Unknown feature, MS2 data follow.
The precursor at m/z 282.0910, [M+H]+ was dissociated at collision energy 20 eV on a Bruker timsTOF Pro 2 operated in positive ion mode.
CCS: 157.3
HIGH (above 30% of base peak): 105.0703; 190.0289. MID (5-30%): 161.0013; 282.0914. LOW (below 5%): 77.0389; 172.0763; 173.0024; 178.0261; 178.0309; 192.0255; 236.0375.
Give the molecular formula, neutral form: C12H15N3O3S
Assigned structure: Cc1ccc(CNS(=O)(=O)c2c(N)noc2C)cc1
